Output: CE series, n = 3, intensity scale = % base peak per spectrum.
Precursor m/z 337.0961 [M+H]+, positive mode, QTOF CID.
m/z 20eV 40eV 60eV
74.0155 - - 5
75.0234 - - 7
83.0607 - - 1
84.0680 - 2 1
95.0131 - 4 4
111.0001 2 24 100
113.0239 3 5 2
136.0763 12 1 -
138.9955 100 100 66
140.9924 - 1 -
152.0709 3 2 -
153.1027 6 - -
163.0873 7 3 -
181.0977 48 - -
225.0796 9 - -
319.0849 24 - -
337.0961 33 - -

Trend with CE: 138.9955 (C7H4ClO+) dominant early, 111.0001 (C6H4Cl+) dominant late.
{"fragments": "319.0849 C16H16ClN2O3+, 181.0977 C9H13N2O2+, 138.9955 C7H4ClO+, 136.0763 C8H10NO+, 111.0001 C6H4Cl+", "formula": "C16H17ClN2O4", "smiles": "O=C(c1ccc(Cl)cc1)N1CCN(C(=O)C2(C(=O)O)CC2)CC1", "name": "1-[4-(4-chlorobenzoyl)piperazine-1-carbonyl]cyclopropane-1-carboxylic acid"}
